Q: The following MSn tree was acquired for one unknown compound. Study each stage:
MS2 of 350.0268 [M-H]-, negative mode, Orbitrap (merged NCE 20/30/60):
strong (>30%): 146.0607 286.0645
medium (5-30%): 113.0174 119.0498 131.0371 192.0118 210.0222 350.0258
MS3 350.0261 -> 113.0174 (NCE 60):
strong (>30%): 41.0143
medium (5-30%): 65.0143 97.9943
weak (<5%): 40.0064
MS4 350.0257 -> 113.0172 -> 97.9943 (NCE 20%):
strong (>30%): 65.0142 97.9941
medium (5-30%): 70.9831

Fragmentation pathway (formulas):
C14H12N3O4S2- -(C10H7NO4S)-> C4H5N2S- -(CH3)-> C3H2N2S-
Which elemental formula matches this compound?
C14H13N3O4S2
Into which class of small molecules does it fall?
Benzothiazines
Give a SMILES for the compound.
Cc1cnc(NC(=O)C2=C(O)c3ccccc3S(=O)(=O)N2C)s1
Q: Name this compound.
meloxicam
